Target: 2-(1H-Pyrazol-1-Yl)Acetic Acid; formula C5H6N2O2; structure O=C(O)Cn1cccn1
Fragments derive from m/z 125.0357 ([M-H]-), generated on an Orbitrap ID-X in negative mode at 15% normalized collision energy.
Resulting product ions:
54.0344 6
67.0296 19
81.0452 88
125.0350 100
